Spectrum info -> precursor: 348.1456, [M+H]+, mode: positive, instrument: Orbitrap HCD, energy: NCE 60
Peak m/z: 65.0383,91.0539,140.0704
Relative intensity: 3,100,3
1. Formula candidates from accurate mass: C19H17N5O2 (+0.3 ppm), C19H25NOS2 (+1.6 ppm), C14H18ClN9 (+2.7 ppm); 33 CHNOPSFCl formulas within 5 ppm
2. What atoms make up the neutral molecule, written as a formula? C19H17N5O2
3. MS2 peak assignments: 91.0539 C7H7+
4. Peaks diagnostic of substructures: 91.0539 = benzyl/tropylium
5. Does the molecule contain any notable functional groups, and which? amide; benzene ring; pyrimidine
6. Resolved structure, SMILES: Cc1cccc2c1ncn1c(=O)n(CC(=O)NCc3ccccc3)nc21
